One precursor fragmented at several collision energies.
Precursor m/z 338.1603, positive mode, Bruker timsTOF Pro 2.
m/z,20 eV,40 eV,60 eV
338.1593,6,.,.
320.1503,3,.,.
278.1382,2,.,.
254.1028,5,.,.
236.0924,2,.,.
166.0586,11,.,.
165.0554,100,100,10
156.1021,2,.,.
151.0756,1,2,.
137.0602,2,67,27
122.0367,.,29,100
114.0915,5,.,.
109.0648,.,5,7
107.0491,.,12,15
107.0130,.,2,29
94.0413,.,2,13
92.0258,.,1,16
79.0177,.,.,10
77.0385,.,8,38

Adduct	[M+H-CH3OH]+
Formula	C19H23N5O3
Smiles	CC1Cc2c(nn(C)c2C(=O)NCCn2c(=O)[nH]c3ccccc32)C(C)O1
